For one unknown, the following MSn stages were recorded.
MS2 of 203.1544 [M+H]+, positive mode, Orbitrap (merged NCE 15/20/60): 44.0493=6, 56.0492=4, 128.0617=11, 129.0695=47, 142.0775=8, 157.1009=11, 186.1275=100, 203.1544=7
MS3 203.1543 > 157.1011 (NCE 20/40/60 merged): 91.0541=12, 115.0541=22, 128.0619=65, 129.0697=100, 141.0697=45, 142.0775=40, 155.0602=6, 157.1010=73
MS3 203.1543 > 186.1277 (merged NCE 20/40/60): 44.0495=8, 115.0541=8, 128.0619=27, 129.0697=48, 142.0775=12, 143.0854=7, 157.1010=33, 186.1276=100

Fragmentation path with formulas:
C13H19N2+ -(CH6N2)-> C12H13+
C13H19N2+ -(H3N)-> C13H16N+
Q: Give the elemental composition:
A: C13H18N2
Q: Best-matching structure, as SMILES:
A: NC1c2ccccc2CC12CCNCC2
